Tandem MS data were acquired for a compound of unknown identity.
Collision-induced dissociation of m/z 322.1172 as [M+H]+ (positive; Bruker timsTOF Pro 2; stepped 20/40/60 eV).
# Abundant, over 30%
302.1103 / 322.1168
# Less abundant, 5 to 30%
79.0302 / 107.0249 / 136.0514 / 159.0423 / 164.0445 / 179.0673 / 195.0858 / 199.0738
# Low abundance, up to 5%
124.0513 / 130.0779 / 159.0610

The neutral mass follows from [M+H]+ as 322.1172 - 1.0073 = 321.1099 Da.
50 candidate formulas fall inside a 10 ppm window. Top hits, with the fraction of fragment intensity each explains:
C11H12FN9O2 +0.4 ppm, 100%
C16H14F3N3O +3.2 ppm, 100%
C9H17FN7O3P -4.8 ppm, 100%
Fragment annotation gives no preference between C16H14F3N3O and C11H12FN9O2; C16H14F3N3O is the formula (+3.2 ppm, RDBE 10).
Given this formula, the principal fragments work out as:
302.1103 C16H14F2N3O+, loss of hydrogen fluoride (FH)
199.0738 C11H10F3+, loss of C5H5N3O
195.0858 C11H11F2N+, loss of C5H4FN2O
159.0610 C11H8F+, loss of C5H7F2N3O
159.0423 C8H6F3+, loss of C8H9N3O
136.0514 C6H6N3O+, loss of C10H9F3
107.0249 C5H3N2O+, loss of C11H12F3N
Which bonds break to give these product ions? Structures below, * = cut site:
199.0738 *CCC(C*)c1cccc(C(F)(F)F)c1
159.0423 *C(*)c1cccc(C(F)(F)F)c1
107.0249 *C(=O)c1cnccn1
The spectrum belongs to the C16H14F3N3O compound C(F)(F)(F)c1cccc(C2CCN(C(=O)c3cnccn3)C2)c1.
